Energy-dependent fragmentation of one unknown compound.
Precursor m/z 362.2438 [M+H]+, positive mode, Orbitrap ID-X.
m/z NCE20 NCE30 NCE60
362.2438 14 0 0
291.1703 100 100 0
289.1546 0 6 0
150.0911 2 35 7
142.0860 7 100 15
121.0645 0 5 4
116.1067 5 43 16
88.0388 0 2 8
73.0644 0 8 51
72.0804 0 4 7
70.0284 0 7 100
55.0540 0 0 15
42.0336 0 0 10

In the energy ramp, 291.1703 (C16H23N2O3+) starts as the base peak and 70.0284 (C3H4NO+) ends as it.
formula: C20H31N3O3
smiles: COc1ccc(C(CNC(=O)N2CCOC(C)(C)C2)N2CCCC2)cc1
